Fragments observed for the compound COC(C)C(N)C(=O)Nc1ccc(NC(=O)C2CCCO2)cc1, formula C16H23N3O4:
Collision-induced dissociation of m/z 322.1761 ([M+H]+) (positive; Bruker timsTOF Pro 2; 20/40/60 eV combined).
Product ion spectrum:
- small peaks [below 5%]: 92.0497 [C6H6N+],147.0918 [C9H11N2+],149.0715 [C8H9N2O+],175.0870 [C10H11N2O+],192.1132 [C10H14N3O+],245.1290 [C14H17N2O2+],247.1083 [C13H15N2O3+],273.1238 [C15H17N2O3+],290.1498 [C15H20N3O3+]
- mid-size peaks [5-30%]: 71.0498 [C4H7O+],107.0610 [C6H7N2+],109.0765 [C6H9N2+],322.1765 [C16H24N3O4+]
- big peaks [above 30% of base peak]: 88.0763 [C4H10NO+],207.1132 [C11H15N2O2+]
CCS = 187.4
